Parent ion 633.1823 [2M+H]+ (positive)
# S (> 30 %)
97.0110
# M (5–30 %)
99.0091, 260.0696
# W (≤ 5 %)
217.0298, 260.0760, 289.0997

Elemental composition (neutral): C16H16N2O3S
Elemental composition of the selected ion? C32H33N4O6S2+
Annotated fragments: 97.0110 C5H5S+
What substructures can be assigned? amide, lactam, benzene ring, piperazine, thiophene
Elucidated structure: O=C1CN(C(=O)c2cccc(OCc3cccs3)c2)CCN1
Instrument: Bruker timsTOF Pro 2
Energy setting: 60 eV
Collision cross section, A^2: 238.3
